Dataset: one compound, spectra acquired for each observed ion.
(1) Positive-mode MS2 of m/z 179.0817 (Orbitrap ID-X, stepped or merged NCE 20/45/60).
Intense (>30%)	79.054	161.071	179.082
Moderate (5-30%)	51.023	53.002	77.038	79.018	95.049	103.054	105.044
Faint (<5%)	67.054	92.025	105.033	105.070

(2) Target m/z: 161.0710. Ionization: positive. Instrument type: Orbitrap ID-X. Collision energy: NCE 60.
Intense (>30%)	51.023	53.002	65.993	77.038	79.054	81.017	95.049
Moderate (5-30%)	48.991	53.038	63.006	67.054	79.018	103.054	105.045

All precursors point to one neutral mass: 178.0744 from 179.0817 as [M+H]+, 178.0743 from 161.0710 as [M+H-H2O]+.
Question: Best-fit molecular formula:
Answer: C9H10N2O2
Question: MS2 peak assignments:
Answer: from the [M+H-H2O]+ precursor, 105.045 C6H5N2+; 67.054 C5H7+; 53.038 C4H5+; 51.023 C4H3+
Question: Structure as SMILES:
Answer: O=C(O)c1cc2n(n1)CC1(CC1)C2
